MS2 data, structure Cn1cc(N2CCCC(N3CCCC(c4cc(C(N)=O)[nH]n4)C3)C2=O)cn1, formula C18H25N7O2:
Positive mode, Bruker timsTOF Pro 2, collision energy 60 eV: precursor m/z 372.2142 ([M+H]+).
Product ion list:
150.1029=1000 <C8H12N3+> / 230.1294=216 <C13H16N3O+> / 108.0557=204 <C5H6N3+> / 91.0542=55 <C7H7+> / 148.0864=53 <C8H10N3+> / 178.0977=50 <C9H12N3O+> / 77.0387=40 <C6H5+> / 105.0700=39 <C8H9+> / 79.0545=36 <C6H7+> / 108.0808=35 <C7H10N+> / 158.0965=34 / 120.0814=34 <C8H10N+> / 82.0657=30 <C5H8N+> / 132.0801=29 <C9H10N+> / 134.0720=25 <C7H8N3+> / 131.0739=25 <C9H9N+>
